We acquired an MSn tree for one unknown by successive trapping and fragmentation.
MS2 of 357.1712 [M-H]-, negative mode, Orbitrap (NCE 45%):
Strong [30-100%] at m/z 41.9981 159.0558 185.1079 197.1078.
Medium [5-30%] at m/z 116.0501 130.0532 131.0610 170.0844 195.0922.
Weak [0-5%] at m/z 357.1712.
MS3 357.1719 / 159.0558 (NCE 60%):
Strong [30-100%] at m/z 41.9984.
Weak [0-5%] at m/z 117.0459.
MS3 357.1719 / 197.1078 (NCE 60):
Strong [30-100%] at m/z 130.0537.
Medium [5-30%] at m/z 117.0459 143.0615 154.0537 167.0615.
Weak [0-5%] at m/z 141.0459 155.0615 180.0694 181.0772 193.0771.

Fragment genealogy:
C22H21N4O-, minus C13H14N2 gives C9H7N2O-
C22H21N4O-, minus C9H8N2O gives C13H13N2-
{"formula": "C22H22N4O", "smiles": "c12ccccc1nc(CC1CCN(C(=O)c3ccc(C#N)cc3C)CC1)[nH]2"}
